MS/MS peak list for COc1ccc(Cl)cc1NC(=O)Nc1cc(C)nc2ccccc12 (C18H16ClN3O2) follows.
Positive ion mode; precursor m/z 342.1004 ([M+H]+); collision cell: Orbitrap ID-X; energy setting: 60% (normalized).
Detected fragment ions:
Dominant, above 30% of base peak:
159.0917 185.0711
